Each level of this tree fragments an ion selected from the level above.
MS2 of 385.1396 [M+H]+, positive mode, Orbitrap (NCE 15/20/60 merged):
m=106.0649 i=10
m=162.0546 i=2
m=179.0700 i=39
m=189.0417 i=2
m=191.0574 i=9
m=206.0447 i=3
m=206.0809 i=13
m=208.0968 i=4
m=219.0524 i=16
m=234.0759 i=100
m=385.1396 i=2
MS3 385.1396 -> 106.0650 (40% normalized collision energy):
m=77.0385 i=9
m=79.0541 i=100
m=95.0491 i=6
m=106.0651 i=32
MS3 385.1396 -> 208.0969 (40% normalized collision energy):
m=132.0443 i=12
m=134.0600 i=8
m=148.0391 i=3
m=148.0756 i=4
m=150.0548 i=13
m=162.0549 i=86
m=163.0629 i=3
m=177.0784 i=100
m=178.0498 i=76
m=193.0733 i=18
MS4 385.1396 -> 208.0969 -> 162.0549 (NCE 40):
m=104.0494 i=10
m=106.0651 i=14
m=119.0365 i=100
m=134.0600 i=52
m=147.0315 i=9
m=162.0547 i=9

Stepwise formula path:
C20H21N2O6+ -(C13H13NO6)-> C7H8N+
C20H21N2O6+ -(C9H7NO3)-> C11H14NO3+ -(C2H6O)-> C9H8NO2+
FORMULA	C20H20N2O6
SMILES	COc1cc2cc(C(=O)NC(C(=O)O)c3ccccc3)[nH]c2c(OC)c1OC
